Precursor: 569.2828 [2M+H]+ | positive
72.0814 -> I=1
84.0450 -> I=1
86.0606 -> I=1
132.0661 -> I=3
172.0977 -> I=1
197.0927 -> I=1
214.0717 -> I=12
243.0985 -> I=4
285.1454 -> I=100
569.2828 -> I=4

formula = C13H20N2O5
smiles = C(=O)(O)C1COCCN1C(=O)C1CC(=O)N(C(C)C)C1
instrument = Bruker timsTOF Pro 2
collision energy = 20/40/60 eV combined
ccs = 217.6
